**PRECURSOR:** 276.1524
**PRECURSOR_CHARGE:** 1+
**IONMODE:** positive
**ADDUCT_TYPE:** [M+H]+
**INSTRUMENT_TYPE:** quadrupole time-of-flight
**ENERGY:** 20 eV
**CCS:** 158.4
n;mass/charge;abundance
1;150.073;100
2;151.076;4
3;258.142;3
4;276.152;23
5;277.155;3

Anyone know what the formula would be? C12H19F2N3O2
What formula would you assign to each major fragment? 150.073 C6H10F2NO+
Assign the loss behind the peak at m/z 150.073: C6H10N2O
Identity: N-(2-cyanoethyl)-2-[4,4-difluoro-2-(hydroxymethyl)pyrrolidin-1-yl]-N-ethylacetamide
Connectivity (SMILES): CCN(CCC#N)C(=O)CN1CC(F)(F)CC1CO
